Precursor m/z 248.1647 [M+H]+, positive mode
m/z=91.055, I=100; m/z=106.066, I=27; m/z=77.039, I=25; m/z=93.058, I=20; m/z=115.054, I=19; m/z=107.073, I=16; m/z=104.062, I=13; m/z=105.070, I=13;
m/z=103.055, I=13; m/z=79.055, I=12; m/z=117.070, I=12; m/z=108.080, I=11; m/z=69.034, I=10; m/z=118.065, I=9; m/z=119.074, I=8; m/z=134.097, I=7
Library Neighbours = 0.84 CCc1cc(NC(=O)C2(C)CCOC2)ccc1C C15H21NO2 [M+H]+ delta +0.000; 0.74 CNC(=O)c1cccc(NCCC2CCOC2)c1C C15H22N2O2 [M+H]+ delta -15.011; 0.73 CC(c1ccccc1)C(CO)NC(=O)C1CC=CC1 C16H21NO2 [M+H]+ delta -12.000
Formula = C15H21NO2
Fragments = 115.054 C9H7+; 106.066 C7H8N+; 93.058 C6H7N+; 91.055 C7H7+; 77.039 C6H5+
Diagnostic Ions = 91.055 = benzyl/tropylium; 77.039 = phenyl
Smiles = CCc1cc(NC(=O)CC2CCOC2)ccc1C
Instrument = Bruker timsTOF Pro 2
Collision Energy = 60 eV
Ccs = 163.0
